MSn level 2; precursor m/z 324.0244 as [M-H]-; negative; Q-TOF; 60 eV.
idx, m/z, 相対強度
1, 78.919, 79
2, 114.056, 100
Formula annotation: C14H16BrNO3
Groups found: carboxylic acid; amide; benzene ring; pyrrolidine; aryl bromide
Structural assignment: C1CCC(C(=O)O)N1C(=O)CCc1cccc(Br)c1
